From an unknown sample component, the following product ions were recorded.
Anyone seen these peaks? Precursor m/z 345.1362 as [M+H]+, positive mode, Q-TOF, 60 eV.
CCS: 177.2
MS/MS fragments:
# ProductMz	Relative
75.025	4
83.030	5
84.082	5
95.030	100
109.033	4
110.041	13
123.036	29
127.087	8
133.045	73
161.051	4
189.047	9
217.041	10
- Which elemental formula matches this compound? C17H17FN4O3
- Resolved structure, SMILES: CC1C(=O)NCCCN1C(=O)c1ccc(=O)n(-c2ccc(F)cc2)n1
- Proper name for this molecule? 4-[1-(4-fluorophenyl)-6-oxo-1,6-dihydropyridazine-3-carbonyl]-3-methyl-1,4-diazepan-2-one
